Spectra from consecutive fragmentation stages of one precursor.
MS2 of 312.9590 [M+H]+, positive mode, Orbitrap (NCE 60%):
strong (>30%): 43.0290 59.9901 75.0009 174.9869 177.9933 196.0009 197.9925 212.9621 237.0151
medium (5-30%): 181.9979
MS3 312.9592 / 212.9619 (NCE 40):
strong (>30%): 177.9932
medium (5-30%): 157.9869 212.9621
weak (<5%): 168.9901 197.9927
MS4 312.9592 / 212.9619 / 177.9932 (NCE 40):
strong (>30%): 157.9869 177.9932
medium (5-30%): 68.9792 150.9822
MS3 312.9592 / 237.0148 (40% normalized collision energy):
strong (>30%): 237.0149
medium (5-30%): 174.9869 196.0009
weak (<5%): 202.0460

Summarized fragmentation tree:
C8H5ClF3N4S2+, minus C2H2N3S gives C6H3ClF3NS+, minus Cl gives C6H3F3NS+
1. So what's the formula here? C8H4ClF3N4S2
2. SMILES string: Nc1nnc(Sc2ncc(C(F)(F)F)cc2Cl)s1
